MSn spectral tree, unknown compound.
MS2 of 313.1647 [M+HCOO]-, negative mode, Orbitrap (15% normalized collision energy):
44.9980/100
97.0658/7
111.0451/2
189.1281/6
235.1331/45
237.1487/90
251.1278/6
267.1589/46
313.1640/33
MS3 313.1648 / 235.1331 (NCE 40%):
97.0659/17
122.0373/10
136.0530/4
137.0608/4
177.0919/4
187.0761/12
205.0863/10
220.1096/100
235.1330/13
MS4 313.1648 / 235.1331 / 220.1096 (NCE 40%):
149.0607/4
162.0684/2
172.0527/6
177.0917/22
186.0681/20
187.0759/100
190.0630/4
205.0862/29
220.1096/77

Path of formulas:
C16H25O6-, minus C2H6O3 gives C14H19O3-, minus CH3 gives C13H16O3-
Q: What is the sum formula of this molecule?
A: C15H24O4
Q: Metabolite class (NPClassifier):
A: Terpenoids / Sesquiterpenoids
Q: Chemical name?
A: Ustusol a
Q: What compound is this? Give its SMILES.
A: CC1=CC(=O)C2C(C)(C)C(O)CCC2(C)C1(O)CO
Q: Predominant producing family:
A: Trichocomaceae
